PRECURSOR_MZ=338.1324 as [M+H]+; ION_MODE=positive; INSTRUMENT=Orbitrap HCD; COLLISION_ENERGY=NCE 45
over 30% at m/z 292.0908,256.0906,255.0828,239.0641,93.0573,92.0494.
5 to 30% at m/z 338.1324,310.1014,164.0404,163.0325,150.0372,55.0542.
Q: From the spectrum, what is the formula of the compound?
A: C19H19N3OS
Q: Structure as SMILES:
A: Cc1cccc2sc(N(Cc3cccnc3)C(=O)C3CCC3)nc12
